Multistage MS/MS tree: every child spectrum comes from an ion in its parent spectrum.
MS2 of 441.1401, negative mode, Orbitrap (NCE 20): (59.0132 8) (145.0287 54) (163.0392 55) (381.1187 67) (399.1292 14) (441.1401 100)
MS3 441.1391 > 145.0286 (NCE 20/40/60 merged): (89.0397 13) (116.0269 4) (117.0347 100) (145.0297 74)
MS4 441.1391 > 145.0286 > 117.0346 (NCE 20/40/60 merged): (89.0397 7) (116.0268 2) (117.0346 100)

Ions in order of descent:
C20H25O11- -(C11H20O9)-> C9H5O2- -(CO)-> C8H5O-
{"adduct": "[M-H]-", "formula": "C20H26O11", "class": "Lipids and lipid-like molecules / Glycerolipids", "np_class": "Shikimates and Phenylpropanoids; Phenylpropanoids (C6-C3)", "smiles": "CC(=O)OCC(COC(=O)C=Cc1ccc(O)cc1)OC1OC(CO)C(O)C(O)C1O", "name": "Regaloside B", "main_genus": "Lilium"}
